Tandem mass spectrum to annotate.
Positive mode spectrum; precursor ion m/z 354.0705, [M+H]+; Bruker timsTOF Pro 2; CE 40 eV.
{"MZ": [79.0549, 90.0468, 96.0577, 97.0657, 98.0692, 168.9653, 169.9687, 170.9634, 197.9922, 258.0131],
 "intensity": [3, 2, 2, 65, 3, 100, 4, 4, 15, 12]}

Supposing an [M+H]+ ion, M works out to 354.0705 - 1.0073 = 353.0632 Da.
Elemental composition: C16H20BrNO3, +1.6 ppm, RDBE 7.
Product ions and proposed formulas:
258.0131 C10H13BrNO2+, loss of C6H8O
197.9922 C8H9BrN+, loss of C8H12O3
168.9653 C7H6Br+, loss of C9H15NO3
97.0657 C6H9O+, loss of C10H12BrNO2
The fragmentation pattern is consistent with CC1(C)CC1C(=O)N(CCC(=O)O)Cc1cccc(Br)c1, formula C16H20BrNO3.
Why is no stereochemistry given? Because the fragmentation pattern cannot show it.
